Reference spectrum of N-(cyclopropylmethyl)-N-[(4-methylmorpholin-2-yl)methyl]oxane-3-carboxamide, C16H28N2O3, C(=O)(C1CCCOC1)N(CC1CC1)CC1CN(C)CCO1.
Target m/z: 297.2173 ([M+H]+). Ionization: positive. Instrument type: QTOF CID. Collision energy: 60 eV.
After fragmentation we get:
over 30%: 67.054 [C5H7+],70.065 [C4H8N+],72.081 [C4H10N+],88.076 [C4H10NO+],114.092 [C6H12NO+]
5 to 30%: 65.038 [C5H5+],80.049 [C5H6N+],82.065 [C5H8N+],84.080 [C5H10N+],85.065 [C5H9O+],86.060 [C4H8NO+],86.096 [C5H12N+],96.081 [C6H10N+],100.076 [C5H10NO+],112.075 [C6H10NO+],131.119 [C6H15N2O+]
up to 5%: 68.050 [C4H6N+],83.049 [C5H7O+],102.090 [C5H12NO+]
